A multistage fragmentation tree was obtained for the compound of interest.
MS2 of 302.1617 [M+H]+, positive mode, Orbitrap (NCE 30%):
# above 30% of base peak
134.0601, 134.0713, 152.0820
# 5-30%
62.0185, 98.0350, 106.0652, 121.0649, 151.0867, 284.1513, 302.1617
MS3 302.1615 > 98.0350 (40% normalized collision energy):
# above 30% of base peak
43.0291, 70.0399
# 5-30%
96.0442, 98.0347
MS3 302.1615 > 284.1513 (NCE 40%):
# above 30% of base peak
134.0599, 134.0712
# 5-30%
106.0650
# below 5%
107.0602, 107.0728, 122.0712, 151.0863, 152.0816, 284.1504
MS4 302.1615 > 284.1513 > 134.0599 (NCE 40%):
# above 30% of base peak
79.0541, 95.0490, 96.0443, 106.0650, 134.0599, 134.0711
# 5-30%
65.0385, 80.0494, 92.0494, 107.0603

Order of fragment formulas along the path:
C15H20N5O2+ -(C12H16N2O)-> C3H4N3O+
C15H20N5O2+ -(H2O)-> C15H18N5O+ -(C7H10N4)-> C8H8NO+
What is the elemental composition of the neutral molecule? C15H19N5O2. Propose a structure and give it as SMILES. CCc1cnccc1C(=O)NCC1CCC(c2ncn[nH]2)O1.
